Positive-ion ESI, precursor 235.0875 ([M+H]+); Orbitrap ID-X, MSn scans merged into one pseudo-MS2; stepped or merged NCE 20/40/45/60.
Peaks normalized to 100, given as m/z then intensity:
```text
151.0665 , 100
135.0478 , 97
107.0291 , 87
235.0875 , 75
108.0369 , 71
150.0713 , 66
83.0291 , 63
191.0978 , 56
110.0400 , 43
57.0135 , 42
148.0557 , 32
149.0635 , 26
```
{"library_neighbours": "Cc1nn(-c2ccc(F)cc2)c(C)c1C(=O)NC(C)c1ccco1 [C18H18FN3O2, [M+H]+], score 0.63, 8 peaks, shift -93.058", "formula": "C12H11FN2O2", "precursor_ion": "C12H12FN2O2+", "fragments": "191.0978 C11H12FN2+", "neutral_losses": "CO2 (carbon dioxide) to 191.0978", "smiles": "Cc1nn(-c2ccc(F)cc2)c(C)c1C(=O)O"}
